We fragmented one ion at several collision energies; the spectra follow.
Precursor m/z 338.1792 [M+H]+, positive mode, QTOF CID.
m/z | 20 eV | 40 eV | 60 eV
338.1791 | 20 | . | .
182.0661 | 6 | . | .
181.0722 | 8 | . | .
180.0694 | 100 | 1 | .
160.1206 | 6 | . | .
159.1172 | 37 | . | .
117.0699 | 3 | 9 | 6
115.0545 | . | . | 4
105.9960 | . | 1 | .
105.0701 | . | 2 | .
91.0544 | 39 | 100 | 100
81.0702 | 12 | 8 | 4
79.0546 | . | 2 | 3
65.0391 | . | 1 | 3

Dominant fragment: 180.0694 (C6H14NO3S+) at low energy, 91.0544 (C7H7+) at high energy.
Peak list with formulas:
180.0694 C6H14NO3S+, 159.1172 C12H15+, 91.0544 C7H7+, 81.0702 C6H9+
Composition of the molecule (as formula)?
C18H27NO3S
Q: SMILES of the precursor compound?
CC(C)CS(=O)(=O)CC(=O)NC1CCCC1Cc1ccccc1
